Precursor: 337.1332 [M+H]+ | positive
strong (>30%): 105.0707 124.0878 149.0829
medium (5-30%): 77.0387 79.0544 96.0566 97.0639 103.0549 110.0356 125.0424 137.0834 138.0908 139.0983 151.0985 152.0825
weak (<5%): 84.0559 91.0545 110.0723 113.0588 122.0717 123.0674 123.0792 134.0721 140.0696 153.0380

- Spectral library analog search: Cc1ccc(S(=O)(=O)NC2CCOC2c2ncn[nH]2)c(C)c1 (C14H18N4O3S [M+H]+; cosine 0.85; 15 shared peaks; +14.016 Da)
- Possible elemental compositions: C15H20N4O3S (+0.9 ppm), C14H22ClFN2O4 (+2.1 ppm), C21H21O2P (-5.9 ppm), C16H21N2O4P (+6.0 ppm); 64 CHNOPSFCl formulas within 10 ppm
- Assigned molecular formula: C15H20N4O3S
- Structural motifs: sulfonamide; benzene ring
- What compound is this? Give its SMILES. Cc1ccc(C)c(S(=O)(=O)NC2CCOC2c2nc(C)n[nH]2)c1
- MS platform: Bruker timsTOF Pro 2
- Collision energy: 40 eV
- Collision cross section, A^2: 174.6
